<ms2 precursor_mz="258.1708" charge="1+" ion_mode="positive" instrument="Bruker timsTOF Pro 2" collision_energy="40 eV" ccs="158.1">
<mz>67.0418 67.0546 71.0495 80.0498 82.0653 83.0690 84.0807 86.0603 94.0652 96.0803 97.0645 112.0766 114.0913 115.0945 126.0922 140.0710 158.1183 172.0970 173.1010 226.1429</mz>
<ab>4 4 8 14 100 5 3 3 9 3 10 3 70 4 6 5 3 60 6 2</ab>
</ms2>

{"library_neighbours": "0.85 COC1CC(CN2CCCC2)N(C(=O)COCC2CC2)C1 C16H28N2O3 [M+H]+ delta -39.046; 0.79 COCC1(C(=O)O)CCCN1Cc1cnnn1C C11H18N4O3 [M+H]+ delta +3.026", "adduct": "[M+H]+", "formula": "C13H23NO4", "precursor_ion": "C13H24NO4+", "groups": "amide, methoxy, pyrrolidine", "smiles": "COCC1CC(OC)CN1C(=O)COCC1CC1"}
